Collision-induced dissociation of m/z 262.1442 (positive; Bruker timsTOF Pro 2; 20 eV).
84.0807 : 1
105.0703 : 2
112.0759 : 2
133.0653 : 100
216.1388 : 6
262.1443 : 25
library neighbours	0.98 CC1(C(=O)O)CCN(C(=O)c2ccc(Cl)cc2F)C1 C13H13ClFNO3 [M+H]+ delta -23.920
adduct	[M+H]+
neutral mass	261.1365
formula	C15H19NO3
fragments	216.1388 C14H18NO+, 133.0653 C9H9O+
neutral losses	CH2O2 (formic acid (or H2O + CO)) to 216.1388
smiles	O=C(O)C1(C)CCN(C(=O)c2ccc(C)c(C)c2)C1
